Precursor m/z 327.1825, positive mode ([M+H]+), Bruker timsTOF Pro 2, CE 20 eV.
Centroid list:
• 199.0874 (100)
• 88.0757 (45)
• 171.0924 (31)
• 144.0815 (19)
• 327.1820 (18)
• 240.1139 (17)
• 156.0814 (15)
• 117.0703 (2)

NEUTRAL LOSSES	C4H9NO (morpholine) to 240.1139
FORMULA	C18H22N4O2
SMILES	Cc1ccc(C(CNc2oc(C)nc2C#N)N2CCOCC2)cc1
